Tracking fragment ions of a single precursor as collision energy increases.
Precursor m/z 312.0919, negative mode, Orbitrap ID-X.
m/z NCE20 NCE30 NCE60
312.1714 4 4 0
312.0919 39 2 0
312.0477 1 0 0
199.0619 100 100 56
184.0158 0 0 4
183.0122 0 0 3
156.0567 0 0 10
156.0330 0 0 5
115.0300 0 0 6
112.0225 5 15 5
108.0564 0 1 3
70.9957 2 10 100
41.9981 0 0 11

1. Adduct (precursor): [M-H]-
2. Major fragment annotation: 199.0619 C10H7N4O-; 112.0225 C5H6NS-; 41.9981 CNO-
3. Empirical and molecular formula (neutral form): C15H15N5OS
4. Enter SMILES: Cc1nc(-c2cccc(NC(=O)c3sc(C)nc3C)c2)n[nH]1
